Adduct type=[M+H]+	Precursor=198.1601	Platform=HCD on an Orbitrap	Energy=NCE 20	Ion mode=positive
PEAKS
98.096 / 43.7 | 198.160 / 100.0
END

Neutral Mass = 197.1528
Formula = C10H19N3O
Smiles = CN1CCCC(N2CCNCC2=O)C1
